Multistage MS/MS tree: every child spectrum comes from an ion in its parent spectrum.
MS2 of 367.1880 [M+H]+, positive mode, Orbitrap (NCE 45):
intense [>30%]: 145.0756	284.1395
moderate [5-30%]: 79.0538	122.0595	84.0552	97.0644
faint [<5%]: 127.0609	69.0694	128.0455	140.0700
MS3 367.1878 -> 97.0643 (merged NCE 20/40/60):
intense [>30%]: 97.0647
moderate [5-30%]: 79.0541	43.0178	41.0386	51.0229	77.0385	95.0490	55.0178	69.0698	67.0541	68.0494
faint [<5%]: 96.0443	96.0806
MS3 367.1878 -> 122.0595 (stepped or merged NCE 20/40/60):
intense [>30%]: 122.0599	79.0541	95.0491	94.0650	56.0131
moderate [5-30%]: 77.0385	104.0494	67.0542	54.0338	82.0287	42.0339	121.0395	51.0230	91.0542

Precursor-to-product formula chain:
C19H23N6O2+ -(C13H14N6O)-> C6H9O+
C19H23N6O2+ -(C12H15N5O)-> C7H8NO+
FORMULA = C19H22N6O2
SMILES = Cn1ncnc1C(=O)NC1CC(Cn2ccnc2-c2ccccc2)CC1O
